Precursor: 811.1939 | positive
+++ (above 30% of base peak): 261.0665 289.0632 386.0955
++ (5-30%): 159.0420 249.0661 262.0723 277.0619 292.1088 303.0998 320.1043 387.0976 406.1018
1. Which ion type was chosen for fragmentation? [2M+H]+
2. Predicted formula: C19H14F3N3O4
3. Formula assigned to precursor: C38H29F6N6O8+
4. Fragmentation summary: 159.0420 C8H6F3+
5. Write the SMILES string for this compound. CN(Cc1cccc(C(F)(F)F)c1)C(=O)c1cc(=O)[nH]c2ccc([N+](=O)[O-])cc12
6. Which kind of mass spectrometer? Bruker timsTOF Pro 2
7. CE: 60 eV
8. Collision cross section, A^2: 263.0
